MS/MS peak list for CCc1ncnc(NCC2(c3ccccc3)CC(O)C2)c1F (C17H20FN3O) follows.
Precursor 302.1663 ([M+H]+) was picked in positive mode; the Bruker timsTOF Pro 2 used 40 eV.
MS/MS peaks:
[258.1399; 12 C15H17FN3+ | 217.1131; 5 | 158.0716; 3 C9H8N3+ | 142.0780; 100 C6H9FN3+ | 128.0624; 29 C5H7FN3+ | 127.0546; 26 C10H7+ | 117.0703; 3 C9H9+ | 115.0544; 5 C9H7+ | 105.0701; 4 C8H9+ | 103.0544; 3 C8H7+ | 91.0546; 11 C7H7+]
